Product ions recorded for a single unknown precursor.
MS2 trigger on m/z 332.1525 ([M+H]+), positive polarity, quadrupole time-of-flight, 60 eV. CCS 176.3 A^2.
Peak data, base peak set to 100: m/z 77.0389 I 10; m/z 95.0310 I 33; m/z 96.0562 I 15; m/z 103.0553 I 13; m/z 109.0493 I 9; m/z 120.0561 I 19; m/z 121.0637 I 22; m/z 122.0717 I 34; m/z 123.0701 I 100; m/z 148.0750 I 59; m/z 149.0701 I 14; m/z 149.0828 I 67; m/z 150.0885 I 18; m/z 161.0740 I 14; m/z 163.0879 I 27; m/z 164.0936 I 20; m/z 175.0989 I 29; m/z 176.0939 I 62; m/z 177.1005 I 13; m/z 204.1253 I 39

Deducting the [M+H]+ adduct from the precursor gives 332.1525 - 1.0073 = 331.1452 Da.
47 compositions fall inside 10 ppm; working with C16H18FN5O2 (+2.3 ppm; RDBE 10).
How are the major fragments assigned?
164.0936 C7H10N5+, loss of C9H9FO2
148.0750 C9H10NO+, loss of C7H9FN4O
121.0637 C8H9O+, loss of C8H10FN5O
95.0310 C6H4F+, loss of C10H15N5O2
77.0389 C6H5+, loss of C10H14FN5O2; phenyl
Substructures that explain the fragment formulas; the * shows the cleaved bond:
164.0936 *Nc1cc(CC)nc2ncnn12
95.0310 *c1cccc(F)c1
77.0389 *c1cccc(*)c1
With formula C16H18FN5O2, the structure that explains the spectrum is CCc1cc(NCC(O)COc2cccc(F)c2)n2ncnc2n1.
